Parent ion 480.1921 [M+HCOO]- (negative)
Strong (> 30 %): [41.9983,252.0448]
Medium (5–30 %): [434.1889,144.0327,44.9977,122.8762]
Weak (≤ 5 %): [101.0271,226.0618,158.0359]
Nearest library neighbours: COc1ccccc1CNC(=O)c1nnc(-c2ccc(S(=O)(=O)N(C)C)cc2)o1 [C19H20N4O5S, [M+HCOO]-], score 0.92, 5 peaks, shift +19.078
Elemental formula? C20H29N5O4S
Fragment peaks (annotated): 252.0448 C10H10N3O3S-; 41.9983 CNO-
Proposed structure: CN(CCNC(=O)c1nnc(-c2ccc(S(=O)(=O)N(C)C)cc2)o1)C1CCCCC1
Compound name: N-{2-[CYCLOHEXYL(METHYL)AMINO]ETHYL}-5-[4-(DIMETHYLSULFAMOYL)PHENYL]-1,3,4-OXADIAZOLE-2-CARBOXAMIDE
Which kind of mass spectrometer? Orbitrap ID-X, MSn scans merged into one pseudo-MS2
Which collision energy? NCE 15/20/40/60 merged
